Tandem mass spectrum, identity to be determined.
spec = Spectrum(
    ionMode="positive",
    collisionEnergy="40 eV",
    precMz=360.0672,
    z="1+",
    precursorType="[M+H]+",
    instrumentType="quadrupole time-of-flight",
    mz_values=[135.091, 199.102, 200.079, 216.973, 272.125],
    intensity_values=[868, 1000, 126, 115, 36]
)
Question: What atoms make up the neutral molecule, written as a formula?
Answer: C15H18ClNO5S
Question: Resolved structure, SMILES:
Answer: CS(=O)(=O)c1ccc(Cl)c(C(=O)NC2CCC(C(=O)O)CC2)c1
